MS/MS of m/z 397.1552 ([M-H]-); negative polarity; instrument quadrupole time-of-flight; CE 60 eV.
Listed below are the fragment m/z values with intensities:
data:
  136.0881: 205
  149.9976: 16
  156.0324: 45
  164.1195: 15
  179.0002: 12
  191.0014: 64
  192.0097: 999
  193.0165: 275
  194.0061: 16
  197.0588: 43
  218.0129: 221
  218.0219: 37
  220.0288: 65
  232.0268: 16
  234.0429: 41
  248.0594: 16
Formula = C20H23ClN6O
Groups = tertiary amine, aniline nitrogen, benzene ring, piperazine, pyrimidine, aryl chloride
Smiles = CC(C)c1ccnc(N2CCN(Cc3nc4ccc(Cl)cc4c(=O)[nH]3)CC2)n1
